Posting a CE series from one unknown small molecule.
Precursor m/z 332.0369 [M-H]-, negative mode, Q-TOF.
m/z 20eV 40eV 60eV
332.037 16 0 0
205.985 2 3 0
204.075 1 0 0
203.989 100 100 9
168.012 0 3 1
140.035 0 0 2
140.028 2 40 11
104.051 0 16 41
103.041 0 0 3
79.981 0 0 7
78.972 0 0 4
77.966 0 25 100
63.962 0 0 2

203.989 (C7H7ClNO2S-) rules the low-energy spectrum, and 77.966 (NO2S-) rules the high-energy one.
{"formula": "C13H16ClNO5S", "smiles": "Cc1ccc(Cl)c(S(=O)(=O)NC2(CC(=O)O)CCOC2)c1", "name": "2-[3-(2-chloro-5-methylbenzenesulfonamido)oxolan-3-yl]acetic acid"}
